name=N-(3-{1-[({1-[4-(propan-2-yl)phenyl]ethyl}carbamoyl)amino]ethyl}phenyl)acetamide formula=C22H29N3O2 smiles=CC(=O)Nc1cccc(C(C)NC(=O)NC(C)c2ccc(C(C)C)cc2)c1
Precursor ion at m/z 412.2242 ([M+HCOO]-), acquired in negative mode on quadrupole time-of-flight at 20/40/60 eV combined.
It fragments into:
S >30%: 366.2194 [C22H28N3O2-]
M 5-30%: 177.1037 [C10H13N2O-], 160.0770 [C10H10NO-], 135.0926 [C8H11N2-], 203.0830 [C11H11N2O2-]
W <5%: 118.0663 [C8H8N-], 161.0721 [C9H9N2O-], 178.1006, 134.0606 [C8H8NO-], 324.2084 [C20H26N3O-]
